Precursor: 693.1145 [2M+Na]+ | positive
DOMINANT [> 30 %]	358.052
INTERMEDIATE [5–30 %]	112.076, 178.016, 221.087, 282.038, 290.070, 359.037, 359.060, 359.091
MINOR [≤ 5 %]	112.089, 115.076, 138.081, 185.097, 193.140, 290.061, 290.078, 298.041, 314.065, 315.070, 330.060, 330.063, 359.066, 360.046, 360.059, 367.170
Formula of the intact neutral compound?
C13H15F2NO5S
Fragmentation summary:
115.076 C6H11O2+; 112.089 C7H12O+; 112.076 C6H10NO+
Enter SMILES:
C1CCN(S(=O)(=O)c2cccc(F)c2F)C1(COC)C(=O)O
Identify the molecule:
1-(2,3-difluorobenzenesulfonyl)-2-(methoxymethyl)pyrrolidine-2-carboxylic acid
MS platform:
Bruker timsTOF Pro 2
Which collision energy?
60 eV
Collision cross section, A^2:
247.5
